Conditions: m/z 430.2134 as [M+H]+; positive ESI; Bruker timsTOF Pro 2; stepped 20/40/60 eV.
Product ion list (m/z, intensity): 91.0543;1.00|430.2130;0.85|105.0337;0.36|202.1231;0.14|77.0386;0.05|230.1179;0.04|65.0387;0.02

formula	C26H27N3O3
smiles	CC1(C(=O)Nc2ccc(=O)n(Cc3ccccc3)c2)CCCN(C(=O)c2ccccc2)C1
